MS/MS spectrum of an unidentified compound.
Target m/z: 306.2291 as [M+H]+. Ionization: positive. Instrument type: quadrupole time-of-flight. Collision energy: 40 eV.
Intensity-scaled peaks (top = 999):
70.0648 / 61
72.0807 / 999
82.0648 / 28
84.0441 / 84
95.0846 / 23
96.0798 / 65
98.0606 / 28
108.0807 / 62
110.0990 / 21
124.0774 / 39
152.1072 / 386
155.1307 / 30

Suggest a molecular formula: C16H27N5O. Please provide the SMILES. CN(C)CCn1ccc(NC(=O)C2CC2C2CCNCC2)n1.
